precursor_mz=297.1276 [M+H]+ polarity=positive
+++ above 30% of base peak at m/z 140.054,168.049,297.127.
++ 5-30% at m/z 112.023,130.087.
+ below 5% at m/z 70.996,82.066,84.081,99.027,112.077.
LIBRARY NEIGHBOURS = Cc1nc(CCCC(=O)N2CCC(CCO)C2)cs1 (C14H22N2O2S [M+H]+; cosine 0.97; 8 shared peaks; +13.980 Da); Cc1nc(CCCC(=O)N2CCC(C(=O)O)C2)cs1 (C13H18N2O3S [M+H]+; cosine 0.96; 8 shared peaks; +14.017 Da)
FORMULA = C14H20N2O3S
PRECURSOR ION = C14H21N2O3S+
SMILES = Cc1nc(CCCC(=O)N2CCC(C(=O)O)CC2)cs1
INSTRUMENT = Bruker timsTOF Pro 2
COLLISION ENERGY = 20/40/60 eV combined
CCS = 169.7
